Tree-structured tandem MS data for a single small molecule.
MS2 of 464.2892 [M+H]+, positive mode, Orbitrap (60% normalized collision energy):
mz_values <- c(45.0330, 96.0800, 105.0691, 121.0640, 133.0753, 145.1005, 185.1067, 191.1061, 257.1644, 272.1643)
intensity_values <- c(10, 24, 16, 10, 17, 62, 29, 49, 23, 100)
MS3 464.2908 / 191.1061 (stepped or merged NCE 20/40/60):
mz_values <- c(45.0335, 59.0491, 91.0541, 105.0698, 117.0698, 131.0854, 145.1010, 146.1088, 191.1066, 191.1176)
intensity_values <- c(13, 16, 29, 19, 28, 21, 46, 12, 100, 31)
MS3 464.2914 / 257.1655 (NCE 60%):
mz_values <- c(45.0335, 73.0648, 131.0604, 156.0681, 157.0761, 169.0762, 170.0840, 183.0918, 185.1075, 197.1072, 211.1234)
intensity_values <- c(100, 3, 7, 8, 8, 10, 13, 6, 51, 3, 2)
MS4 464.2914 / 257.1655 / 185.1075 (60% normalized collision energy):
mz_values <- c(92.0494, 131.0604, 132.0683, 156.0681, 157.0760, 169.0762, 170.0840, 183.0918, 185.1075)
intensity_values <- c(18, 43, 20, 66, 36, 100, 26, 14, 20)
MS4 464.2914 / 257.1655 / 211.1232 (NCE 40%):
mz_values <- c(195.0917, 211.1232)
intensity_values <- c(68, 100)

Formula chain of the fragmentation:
C28H38N3O3+, minus C16H23N3O gives C12H15O2+
C28H38N3O3+, minus C12H17NO2 gives C16H21N2O+, minus C4H8O gives C12H13N2+
C28H38N3O3+, minus C12H17NO2 gives C16H21N2O+, minus C2H6O gives C14H15N2+
{"formula": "C28H37N3O3", "smiles": "CCOCCn1c(C2CCN(CCc3ccc(C(C)(C)C(=O)O)cc3)CC2)nc2ccccc21", "name": "Bilastine"}
